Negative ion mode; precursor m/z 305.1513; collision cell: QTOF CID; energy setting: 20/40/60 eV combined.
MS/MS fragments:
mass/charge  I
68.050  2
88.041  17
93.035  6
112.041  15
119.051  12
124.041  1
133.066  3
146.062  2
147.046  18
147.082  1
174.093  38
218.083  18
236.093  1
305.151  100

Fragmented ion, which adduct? [M-H]-
Molecular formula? C16H22N2O4
Enter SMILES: CC(NC(=O)CCc1ccccc1O)C(=O)N1CCOCC1
